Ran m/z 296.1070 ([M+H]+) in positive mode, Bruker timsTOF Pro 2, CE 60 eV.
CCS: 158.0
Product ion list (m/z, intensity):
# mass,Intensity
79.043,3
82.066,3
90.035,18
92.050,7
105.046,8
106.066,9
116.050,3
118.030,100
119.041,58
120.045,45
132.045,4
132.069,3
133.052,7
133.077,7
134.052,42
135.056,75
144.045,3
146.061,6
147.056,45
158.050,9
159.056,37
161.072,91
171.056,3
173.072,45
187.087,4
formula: C13H17N3O3S
smiles: c1cc2c(N3CCN(S(C)(=O)=O)C(C)C3)nccc2o1
name: (2S)-4-{furo[3,2-c]pyridin-4-yl}-1-methanesulfonyl-2-methylpiperazine
